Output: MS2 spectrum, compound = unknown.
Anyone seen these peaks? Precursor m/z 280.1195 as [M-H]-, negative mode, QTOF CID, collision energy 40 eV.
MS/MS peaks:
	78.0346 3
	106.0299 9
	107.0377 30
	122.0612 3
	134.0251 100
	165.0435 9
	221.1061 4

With [M-H]- as the ion type, we get M = 280.1195 + 1.0073 = 281.1268.
The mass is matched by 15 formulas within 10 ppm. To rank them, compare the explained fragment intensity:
C14H19NO5 +1.6 ppm, 100%
C12H16FN5O2 -7.2 ppm, 100%
C15H15N5O -3.1 ppm, 95%
C7H17ClFN9 -4.2 ppm, 95%
C13H20N3O2P -9.0 ppm, 92%
Parsimony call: C14H19NO5 (+1.6 ppm, RDBE 6) beats C12H16FN5O2, which covers the fragments equally but needs more heteroatom kinds.
Product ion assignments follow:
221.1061 C12H15NO3-, loss of C2H3O2
165.0435 C8H7NO3-, loss of C6H11O2
134.0251 C7H4NO2-, loss of C7H14O3
107.0377 C6H5NO-, loss of C8H13O4
106.0299 C6H4NO-, loss of C8H14O4
Fragment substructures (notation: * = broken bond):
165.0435 *Nc1ccc(OC)cc1C(=O)O
134.0251 *Nc1ccc(*)cc1C(=O)O
Taken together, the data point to 2-[2-(tert-butoxy)acetamido]-5-methoxybenzoic acid (C14H19NO5; COc1ccc(NC(=O)COC(C)(C)C)c(C(=O)O)c1).
